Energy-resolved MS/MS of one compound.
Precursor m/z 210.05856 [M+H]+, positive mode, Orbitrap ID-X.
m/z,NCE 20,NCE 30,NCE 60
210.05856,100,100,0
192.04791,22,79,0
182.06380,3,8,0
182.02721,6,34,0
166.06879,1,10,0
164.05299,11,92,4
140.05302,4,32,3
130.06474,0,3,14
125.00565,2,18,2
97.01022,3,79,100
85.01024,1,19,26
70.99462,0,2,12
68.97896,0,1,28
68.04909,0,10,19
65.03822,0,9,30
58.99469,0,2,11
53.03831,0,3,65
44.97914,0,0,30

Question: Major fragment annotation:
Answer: 192.04791 C10H10NOS+; 182.02721 C8H8NO2S+; 166.06879 C9H12NS+; 164.05299 C9H10NS+; 140.05302 C7H10NS+
Question: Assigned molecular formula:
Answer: C10H11NO2S
Question: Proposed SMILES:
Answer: c1(C(=O)O)sc(C2CC2)nc1C1CC1
